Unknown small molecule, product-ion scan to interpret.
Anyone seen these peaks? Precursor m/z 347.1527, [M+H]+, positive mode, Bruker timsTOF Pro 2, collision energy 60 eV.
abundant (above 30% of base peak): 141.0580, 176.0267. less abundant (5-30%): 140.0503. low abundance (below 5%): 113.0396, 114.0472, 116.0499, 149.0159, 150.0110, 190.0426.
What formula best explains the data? C19H23ClN2O2
Any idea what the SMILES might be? OC1CCCC1C1COCCN1Cc1cc(Cl)cc2cccnc12
